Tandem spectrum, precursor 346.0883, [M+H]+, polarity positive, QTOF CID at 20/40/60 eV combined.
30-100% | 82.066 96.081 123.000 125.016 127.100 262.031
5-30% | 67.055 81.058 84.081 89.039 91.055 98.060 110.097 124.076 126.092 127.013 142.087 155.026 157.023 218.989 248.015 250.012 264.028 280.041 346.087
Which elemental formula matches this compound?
C15H20ClNO4S
Canonical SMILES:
COCc1cc(Cl)cc(S(=O)(=O)N2CCOC3(CCC3)C2)c1
